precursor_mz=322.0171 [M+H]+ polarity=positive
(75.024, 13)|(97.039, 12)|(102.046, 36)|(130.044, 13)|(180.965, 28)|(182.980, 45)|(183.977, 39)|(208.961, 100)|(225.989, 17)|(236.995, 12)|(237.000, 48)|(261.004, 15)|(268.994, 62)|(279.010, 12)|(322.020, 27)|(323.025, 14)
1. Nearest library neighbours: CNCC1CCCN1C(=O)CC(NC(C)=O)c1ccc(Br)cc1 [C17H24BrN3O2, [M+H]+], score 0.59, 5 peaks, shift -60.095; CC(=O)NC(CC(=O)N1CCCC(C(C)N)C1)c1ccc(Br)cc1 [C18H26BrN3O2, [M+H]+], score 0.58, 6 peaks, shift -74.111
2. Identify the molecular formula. C13H12BrN3O2
3. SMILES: N1(CCC#N)C(=O)CC(c2cccc(Br)c2)NC1=O
4. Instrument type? Bruker timsTOF Pro 2
5. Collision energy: 20/40/60 eV combined
6. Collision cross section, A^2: 165.3
